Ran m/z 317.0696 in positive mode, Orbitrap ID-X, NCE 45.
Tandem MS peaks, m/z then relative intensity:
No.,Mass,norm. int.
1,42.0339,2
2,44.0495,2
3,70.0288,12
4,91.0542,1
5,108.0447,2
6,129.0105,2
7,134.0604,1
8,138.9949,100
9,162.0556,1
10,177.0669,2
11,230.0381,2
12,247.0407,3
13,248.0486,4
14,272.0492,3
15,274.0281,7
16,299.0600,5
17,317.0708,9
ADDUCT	[M+H]+
PRECURSOR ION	C16H14ClN2O3+
FRAGMENTS	274.0281 C14H9ClNO3+; 138.9949 C7H4ClO+; 70.0288 C3H4NO+
FORMULA	C16H13ClN2O3
RDBE	11
GROUPS	amide; lactam; benzene ring; aryl chloride
SMILES	O=C(Nc1ccc2c(c1)C(=O)NCCO2)c1cccc(Cl)c1
